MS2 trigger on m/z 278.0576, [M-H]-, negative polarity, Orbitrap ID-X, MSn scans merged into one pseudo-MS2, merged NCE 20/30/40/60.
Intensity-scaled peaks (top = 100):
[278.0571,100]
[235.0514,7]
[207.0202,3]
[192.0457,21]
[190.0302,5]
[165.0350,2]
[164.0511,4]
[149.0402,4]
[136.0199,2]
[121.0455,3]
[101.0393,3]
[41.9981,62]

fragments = 235.0514 C11H8FN2O3-, 192.0457 C10H7FNO2-, 41.9981 CNO-
formula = C12H10FN3O4
rdbe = 9
groups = amide; imide; urea; benzene ring; aryl fluoride
smiles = NC(=O)C1CC2(NC(=O)NC2=O)c2cc(F)ccc2O1
name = Fidarestat
